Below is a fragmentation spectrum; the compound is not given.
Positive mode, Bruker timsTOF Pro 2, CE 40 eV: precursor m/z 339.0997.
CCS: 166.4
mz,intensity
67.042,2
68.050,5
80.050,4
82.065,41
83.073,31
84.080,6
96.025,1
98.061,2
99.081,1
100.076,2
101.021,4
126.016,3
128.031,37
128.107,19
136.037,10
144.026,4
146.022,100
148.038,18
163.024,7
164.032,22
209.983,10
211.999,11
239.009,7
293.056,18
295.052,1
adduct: [M+H]+
precursor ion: C13H18F3N2O3S+
diagnostic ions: 84.080 = tetrahydropyridinium (piperidine type)
formula: C13H17F3N2O3S
rdbe: 5
groups: sulfonamide; pyridine; piperidine; trifluoromethyl
smiles: CCOC1CCCN(S(=O)(=O)c2ccc(C(F)(F)F)nc2)C1
